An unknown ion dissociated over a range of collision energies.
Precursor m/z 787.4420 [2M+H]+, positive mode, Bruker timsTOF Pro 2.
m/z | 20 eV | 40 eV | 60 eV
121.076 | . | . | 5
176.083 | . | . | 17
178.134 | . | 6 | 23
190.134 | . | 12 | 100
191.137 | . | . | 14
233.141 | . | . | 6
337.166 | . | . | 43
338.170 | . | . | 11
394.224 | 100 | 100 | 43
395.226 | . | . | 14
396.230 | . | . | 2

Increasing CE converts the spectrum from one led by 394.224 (C22H28N5O2+) to one led by 190.134 (C11H16N3+).
FRAGMENTS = 394.224 C22H28N5O2+; 337.166 C19H21N4O2+; 190.134 C11H16N3+; 178.134 C10H16N3+; 176.083 C9H10N3O+
FORMULA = C22H27N5O2
SMILES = c1cc(N2CCN(C)CC2)ncc1CNC(=O)NC(C)c1cc2ccccc2o1
NAME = 3-[1-(1-benzofuran-2-yl)ethyl]-1-{[6-(4-methylpiperazin-1-yl)pyridin-3-yl]methyl}urea
